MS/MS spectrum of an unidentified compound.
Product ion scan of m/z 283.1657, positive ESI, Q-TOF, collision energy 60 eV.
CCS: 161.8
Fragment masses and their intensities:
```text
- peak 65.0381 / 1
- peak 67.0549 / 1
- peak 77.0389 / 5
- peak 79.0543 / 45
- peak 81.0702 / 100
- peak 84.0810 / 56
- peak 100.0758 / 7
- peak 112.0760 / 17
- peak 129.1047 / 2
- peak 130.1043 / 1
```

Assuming [M+H]+, what neutral mass results? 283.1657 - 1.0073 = 282.1584 Da.
Elemental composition C14H22N2O4 (+1.7 ppm, RDBE 5), picked from 17 formulas within 10 ppm.
MS2 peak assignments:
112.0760 C6H10NO+, loss of C8H13NO3
100.0758 C5H10NO+, loss of C9H13NO3
84.0810 C5H10N+, loss of C9H13NO4; tetrahydropyridinium (piperidine type)
81.0702 C6H9+, loss of C8H14N2O4
79.0543 C6H7+, loss of C8H16N2O4
77.0389 C6H5+, loss of C8H18N2O4
Match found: C14H22N2O4 / NC(=O)C1CCCN(C(=O)C2CCCC(C(=O)O)C2)C1
